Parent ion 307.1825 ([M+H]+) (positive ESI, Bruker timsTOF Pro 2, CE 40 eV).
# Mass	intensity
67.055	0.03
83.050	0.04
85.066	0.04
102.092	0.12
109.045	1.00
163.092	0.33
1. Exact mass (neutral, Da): 306.1744
2. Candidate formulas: C14H24F2N2O3 (-0.9 ppm), C17H23FN2O2 (+2.8 ppm), C9H22N8O4 (-3.8 ppm), C17H26N2OS (-4.4 ppm), C12H24ClFN6 (+5.6 ppm); 19 CHNOPSFCl formulas within 10 ppm
3. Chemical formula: C17H23FN2O2
4. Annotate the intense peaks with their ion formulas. 163.092 C11H12F+; 109.045 C7H6F+; 102.092 C5H12NO+; 85.066 C5H9O+; 83.050 C5H7O+
5. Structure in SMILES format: O=C(NCC1CCOC1)NC1(c2ccc(F)cc2)CCCC1
